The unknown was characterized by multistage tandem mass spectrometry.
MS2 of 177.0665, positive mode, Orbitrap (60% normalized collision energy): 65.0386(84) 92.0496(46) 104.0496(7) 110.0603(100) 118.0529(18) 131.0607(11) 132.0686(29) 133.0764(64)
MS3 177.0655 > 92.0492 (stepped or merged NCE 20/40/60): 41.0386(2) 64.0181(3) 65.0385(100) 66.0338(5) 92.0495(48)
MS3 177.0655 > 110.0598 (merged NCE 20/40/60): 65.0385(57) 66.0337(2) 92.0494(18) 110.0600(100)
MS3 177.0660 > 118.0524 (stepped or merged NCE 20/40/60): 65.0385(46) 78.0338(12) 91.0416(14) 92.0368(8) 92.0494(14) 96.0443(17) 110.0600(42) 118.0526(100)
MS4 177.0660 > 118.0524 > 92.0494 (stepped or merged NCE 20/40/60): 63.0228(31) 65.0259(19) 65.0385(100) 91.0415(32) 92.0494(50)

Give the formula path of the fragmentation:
C9H9N2O2+ -(C2H3O2)-> C7H6N2+ -(CN)-> C6H6N+
adduct	[M+H]+
formula	C9H8N2O2
smiles	n1cc(C(=O)O)n2ccc(C)cc12
